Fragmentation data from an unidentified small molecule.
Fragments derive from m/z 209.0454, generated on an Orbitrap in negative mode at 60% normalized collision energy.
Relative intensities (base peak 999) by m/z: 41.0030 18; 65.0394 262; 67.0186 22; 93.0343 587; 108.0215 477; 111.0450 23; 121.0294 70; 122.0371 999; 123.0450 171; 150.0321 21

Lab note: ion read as [M-H]-, so M = 209.0454 + 1.0073 = 210.0527 Da.
There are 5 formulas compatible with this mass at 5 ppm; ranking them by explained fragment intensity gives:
C10H10O5 -0.7 ppm, 100%
C8H12F2O2S +0.3 ppm, 97%
C5H11ClN4O3 +3.4 ppm, 11%
C6H6F4N4 -0.9 ppm, 10%
C11H14S2 -4.8 ppm, 10%
Result: C10H10O5 (-0.7 ppm, RDBE 6). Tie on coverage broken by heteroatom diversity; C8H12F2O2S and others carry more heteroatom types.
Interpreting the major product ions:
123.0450 C7H7O2-, loss of C3H2O3
122.0371 C7H6O2-, loss of C3H3O3
121.0294 C7H5O2-, loss of C3H4O3
108.0215 C6H4O2-, loss of C4H5O3
93.0343 C6H5O-, loss of C4H4O4
65.0394 C5H5-, loss of C5H4O5
Natural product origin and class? Shikimates and Phenylpropanoids; Coumarins; Isocoumarins
Verdict: CC1OC(=O)c2c(O)ccc(O)c2C1O (formula C10H10O5).
